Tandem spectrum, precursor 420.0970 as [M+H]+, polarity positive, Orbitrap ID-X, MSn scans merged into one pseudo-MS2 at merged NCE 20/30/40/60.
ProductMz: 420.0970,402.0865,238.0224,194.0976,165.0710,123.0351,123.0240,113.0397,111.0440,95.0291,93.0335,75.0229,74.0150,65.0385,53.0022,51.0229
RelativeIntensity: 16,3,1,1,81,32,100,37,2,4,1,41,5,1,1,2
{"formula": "C21H23BrFNO2", "precursor_ion": "C21H24BrFNO2+", "fragments": "165.0710 C10H10FO+, 123.0240 C7H4FO+, 75.0229 C6H3+", "name": "bromperidol", "smiles": "O=C(CCCN1CCC(O)(c2ccc(Br)cc2)CC1)c1ccc(F)cc1"}
